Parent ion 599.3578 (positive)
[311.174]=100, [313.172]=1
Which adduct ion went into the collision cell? [2M+Na]+. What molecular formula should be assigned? C17H24N2O2. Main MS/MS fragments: 311.174 C17H24N2NaO2+. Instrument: Bruker timsTOF Pro 2. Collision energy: 40 eV. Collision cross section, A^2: 243.2.
